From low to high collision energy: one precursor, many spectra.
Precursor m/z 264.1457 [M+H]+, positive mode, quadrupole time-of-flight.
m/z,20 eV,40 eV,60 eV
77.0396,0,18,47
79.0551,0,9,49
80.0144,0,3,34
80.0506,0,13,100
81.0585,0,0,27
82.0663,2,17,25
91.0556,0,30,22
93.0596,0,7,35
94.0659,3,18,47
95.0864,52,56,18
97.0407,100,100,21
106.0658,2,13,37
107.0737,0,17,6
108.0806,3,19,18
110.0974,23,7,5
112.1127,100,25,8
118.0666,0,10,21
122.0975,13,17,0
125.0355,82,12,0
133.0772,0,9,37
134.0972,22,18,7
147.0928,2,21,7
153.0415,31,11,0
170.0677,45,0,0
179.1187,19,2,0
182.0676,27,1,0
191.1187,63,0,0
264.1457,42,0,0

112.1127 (C7H14N+) dominates at low energy and 80.0506 (C5H6N+) at high energy.
{"fragments": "182.0676 C6H8N5O2+, 170.0677 C5H8N5O2+, 153.0415 C5H5N4O2+, 122.0975 C8H12N+, 118.0666 C8H8N+, 112.1127 C7H14N+, 110.0974 C7H12N+, 108.0806 C7H10N+", "formula": "C12H17N5O2", "smiles": "n1nn(CC(N)=O)cc1C(=O)NCC1(C2CC2)CC1"}
